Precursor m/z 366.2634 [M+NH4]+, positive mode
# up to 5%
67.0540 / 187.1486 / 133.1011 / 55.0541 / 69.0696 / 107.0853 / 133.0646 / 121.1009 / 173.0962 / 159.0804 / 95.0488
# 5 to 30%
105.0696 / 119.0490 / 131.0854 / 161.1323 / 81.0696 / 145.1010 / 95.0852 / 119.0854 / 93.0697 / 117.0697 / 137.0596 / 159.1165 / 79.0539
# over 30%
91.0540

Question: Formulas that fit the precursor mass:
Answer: C16H33ClN4O2 (+1.1 ppm), C21H32O4 (-1.4 ppm), C15H33N4O3P (+1.6 ppm), C12H26F2N10 (-4.1 ppm), C14H29F5N4 (-4.8 ppm); 10 CHNOPSFCl formulas within 5 ppm
Question: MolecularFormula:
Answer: C21H32O4
Question: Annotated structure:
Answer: C=C(C(=O)O)C1CC(OC(=O)CC(C)CC)C2(C)CCCC(=C)C2C1
Question: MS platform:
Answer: Orbitrap ID-X
Question: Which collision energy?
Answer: NCE 60
